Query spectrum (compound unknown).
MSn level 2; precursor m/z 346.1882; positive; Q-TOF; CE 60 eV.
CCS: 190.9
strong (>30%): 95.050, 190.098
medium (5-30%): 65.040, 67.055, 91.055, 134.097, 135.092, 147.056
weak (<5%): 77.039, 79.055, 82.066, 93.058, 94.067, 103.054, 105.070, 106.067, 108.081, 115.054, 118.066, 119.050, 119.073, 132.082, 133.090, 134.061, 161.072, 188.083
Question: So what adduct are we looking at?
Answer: [M+H]+
Question: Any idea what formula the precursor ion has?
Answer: C17H24N5O3+
Question: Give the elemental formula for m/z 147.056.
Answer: C8H7N2O+
Question: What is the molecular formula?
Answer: C17H23N5O3
Question: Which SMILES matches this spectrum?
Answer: CC(NC(=O)CN1CCCC(c2cc(C(N)=O)[nH]n2)C1)c1ccco1
Question: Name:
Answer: 3-[1-({[1-(furan-2-yl)ethyl]carbamoyl}methyl)piperidin-3-yl]-1H-pyrazole-5-carboxamide
